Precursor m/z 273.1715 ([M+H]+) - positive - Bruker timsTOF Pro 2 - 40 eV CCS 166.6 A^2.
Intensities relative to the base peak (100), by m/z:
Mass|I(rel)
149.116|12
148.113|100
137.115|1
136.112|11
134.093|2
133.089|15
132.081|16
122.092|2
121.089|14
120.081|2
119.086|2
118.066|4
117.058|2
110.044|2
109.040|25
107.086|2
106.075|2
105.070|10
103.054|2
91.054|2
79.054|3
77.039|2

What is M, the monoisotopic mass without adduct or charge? 272.1637. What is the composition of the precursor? C15H21N4O+. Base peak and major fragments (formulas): 148.113 C10H14N+, 132.081 C9H10N+, 109.040 C5H5N2O+. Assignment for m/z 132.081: C9H10N+. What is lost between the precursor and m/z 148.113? C5H7N3O. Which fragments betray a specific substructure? 91.054 = benzyl/tropylium. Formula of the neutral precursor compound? C15H20N4O. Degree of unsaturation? 8. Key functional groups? amide, aniline nitrogen, benzene ring, pyrazole. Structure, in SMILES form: Cc1ccc(CNC(=O)c2cnn(C)c2)c(N(C)C)c1.
